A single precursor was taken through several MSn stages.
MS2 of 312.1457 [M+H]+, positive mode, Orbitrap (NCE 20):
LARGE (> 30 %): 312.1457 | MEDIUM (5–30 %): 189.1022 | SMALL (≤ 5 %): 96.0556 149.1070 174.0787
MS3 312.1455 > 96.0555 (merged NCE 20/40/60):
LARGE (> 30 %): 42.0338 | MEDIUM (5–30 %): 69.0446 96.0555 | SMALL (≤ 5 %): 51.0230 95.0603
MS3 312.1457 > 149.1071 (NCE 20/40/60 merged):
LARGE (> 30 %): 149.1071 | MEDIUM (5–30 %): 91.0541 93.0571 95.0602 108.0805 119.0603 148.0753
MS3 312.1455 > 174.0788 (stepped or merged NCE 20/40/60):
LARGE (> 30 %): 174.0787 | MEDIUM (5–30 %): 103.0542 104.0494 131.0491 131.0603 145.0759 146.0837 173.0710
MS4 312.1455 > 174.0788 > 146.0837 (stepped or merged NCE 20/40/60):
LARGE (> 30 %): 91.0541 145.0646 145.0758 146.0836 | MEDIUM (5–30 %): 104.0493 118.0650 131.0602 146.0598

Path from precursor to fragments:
C16H18N5O2+ -(C12H12N2O2)-> C4H6N3+
C16H18N5O2+ -(C6H8N3O)-> C10H10N2O+ -(CO)-> C9H10N2+
formula: C16H17N5O2
smiles: COc1ccc(-c2cc(C(=O)Nc3cnn(C)c3)n(C)n2)cc1
